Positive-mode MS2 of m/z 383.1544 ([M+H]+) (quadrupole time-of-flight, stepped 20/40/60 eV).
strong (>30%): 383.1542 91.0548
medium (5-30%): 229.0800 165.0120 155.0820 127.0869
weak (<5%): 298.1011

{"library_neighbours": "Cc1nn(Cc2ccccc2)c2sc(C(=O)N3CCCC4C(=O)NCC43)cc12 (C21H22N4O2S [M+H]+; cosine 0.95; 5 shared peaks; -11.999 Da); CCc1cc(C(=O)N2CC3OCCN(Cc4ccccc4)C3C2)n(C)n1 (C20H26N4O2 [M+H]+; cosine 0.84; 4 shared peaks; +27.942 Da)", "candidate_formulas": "C17H29ClFO4P (-1.3 ppm), C11H24FN8O2PS (+1.7 ppm), C20H22N4O2S (+2.0 ppm), C17H18N8O3 (-8.0 ppm); 112 CHNOPSFCl formulas within 10 ppm", "formula": "C20H22N4O2S", "smiles": "Cc1nn(Cc2ccccc2)c2sc(C(=O)N3CCNC(=O)C3(C)C)cc12"}
